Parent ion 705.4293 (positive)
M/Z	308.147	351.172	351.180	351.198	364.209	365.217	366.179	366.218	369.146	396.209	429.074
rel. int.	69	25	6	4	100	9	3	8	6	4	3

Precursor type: [2M+Na]+. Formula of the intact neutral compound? C18H31NO5. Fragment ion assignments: 364.209 C18H31NNaO5+; 308.147 C14H23NNaO5+. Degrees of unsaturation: 4. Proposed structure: C1COC(COC(C)C(=O)N2CCCC2(C)C(=O)OC(C)(C)C)C1. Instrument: Bruker timsTOF Pro 2. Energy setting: 40 eV. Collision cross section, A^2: 253.6.
